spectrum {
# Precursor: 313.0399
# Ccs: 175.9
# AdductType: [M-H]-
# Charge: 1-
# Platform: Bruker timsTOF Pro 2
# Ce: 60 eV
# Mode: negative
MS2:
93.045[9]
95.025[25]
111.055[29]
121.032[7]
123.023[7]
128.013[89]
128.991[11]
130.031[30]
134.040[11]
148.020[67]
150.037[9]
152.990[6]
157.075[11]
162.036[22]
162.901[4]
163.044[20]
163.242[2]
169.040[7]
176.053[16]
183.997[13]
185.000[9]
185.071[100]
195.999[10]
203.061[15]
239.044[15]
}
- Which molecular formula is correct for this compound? C13H12ClFN2O4
- Inferred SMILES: O=C(O)C(=O)N1CCN(C(=O)c2ccc(F)c(Cl)c2)CC1
